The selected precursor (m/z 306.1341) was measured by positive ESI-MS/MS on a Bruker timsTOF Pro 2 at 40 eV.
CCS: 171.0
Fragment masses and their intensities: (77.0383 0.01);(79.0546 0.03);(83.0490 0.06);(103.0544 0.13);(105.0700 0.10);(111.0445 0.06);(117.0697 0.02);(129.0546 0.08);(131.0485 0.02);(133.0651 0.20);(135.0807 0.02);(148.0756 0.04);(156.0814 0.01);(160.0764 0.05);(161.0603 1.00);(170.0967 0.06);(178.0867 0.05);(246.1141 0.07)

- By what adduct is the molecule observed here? [M+H]+
- From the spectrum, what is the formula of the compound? C16H19NO5
- Enter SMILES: O=C(O)CC1(NC(=O)c2ccc3c(c2)CCOC3)CCOC1
